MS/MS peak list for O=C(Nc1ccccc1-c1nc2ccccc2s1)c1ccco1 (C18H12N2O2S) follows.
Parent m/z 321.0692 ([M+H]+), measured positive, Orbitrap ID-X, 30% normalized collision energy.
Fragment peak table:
tall [>30%]: 95.0125 [C5H3O2+]; 303.0589 [C18H11N2OS+]. medium [5-30%]: 253.0432 [C14H9N2OS+]; 321.0695 [C18H13N2O2S+].
